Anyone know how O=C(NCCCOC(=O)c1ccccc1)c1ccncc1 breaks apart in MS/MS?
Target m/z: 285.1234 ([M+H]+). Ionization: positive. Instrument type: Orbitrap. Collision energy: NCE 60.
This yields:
78.033:27 79.041:15 80.049:13 95.049:28 105.033:87 106.028:100 108.081:12 135.091:23
